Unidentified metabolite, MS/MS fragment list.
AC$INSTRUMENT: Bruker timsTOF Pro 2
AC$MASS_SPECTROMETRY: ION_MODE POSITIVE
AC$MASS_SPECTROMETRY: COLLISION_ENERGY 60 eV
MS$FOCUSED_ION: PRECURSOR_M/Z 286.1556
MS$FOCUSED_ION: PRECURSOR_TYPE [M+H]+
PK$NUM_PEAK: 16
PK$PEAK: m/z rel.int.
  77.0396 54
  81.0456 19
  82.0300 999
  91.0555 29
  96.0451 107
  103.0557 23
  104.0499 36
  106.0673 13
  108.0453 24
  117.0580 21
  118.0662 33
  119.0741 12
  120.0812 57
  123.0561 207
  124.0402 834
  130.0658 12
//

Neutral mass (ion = [M+H]+): 286.1556 - 1.0073 = 285.1483 Da.
Exam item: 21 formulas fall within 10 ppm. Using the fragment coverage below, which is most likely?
C13H20FN3O3 -1.9 ppm, 100%
C16H19N3O2 +2.1 ppm, 99%
C14H24NO3P -3.7 ppm, 90%
C15H24ClNO2 -4.3 ppm, 85%
C13H23N3O2S -9.7 ppm, 99%
Tied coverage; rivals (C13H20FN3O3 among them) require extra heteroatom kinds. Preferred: C16H19N3O2, +2.1 ppm, RDBE 9.
Explained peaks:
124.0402 C6H6NO2+, loss of C10H14N2
123.0561 C6H7N2O+, loss of C10H13NO
120.0812 C8H10N+, loss of C8H10N2O2
104.0499 C7H6N+, loss of C9H14N2O2
96.0451 C5H6NO+, loss of C11H14N2O
82.0300 C4H4NO+, loss of C12H16N2O
77.0396 C6H5+, loss of C10H15N3O2; phenyl
In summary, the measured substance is Cc1nc(C(=O)N2CCN(c3ccccc3)CC2)c(C)o1, of composition C16H19N3O2.
